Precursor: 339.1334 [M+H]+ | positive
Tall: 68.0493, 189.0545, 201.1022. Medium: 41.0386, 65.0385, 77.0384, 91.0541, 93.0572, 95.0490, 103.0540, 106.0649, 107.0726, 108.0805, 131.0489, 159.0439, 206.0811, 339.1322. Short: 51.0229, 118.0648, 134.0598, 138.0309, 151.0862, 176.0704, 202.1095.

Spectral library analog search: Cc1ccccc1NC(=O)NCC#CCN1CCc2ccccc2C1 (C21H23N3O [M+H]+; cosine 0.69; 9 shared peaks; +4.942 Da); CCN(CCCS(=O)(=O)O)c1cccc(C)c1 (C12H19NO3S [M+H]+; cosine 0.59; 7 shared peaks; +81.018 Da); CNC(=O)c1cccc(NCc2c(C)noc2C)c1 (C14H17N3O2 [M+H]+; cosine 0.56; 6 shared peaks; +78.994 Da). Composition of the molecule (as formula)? C19H18N2O4. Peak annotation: 201.1022 C12H13N2O+; 189.0545 C11H9O3+; 68.0493 C4H6N+. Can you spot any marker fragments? 77.0384 = phenyl. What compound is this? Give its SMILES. c1cc(OCC#CCNC(=O)Nc2ccccc2C)cc2c1OCO2. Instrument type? Orbitrap ID-X, MSn scans merged into one pseudo-MS2. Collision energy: merged NCE 15/20/40/60.
